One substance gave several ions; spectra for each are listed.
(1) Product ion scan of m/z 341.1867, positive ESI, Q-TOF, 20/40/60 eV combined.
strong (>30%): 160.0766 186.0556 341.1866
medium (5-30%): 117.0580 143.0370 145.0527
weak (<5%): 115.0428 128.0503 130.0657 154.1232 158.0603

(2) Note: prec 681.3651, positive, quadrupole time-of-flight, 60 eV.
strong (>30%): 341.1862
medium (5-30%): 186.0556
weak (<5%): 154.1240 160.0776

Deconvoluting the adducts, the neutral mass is 340.1794 from 341.1867 as [M+H]+; 340.1789 from 681.3651 as [2M+H]+.
Give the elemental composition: C20H24N2O3. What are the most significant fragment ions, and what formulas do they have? from the [2M+H]+ precursor, 341.1862 C20H25N2O3+; 186.0556 C11H8NO2+; 160.0776 C10H10NO+. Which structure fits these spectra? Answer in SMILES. COc1cnc2ccccc2c1C(=O)N1CCCC2(CCCOC2)C1.
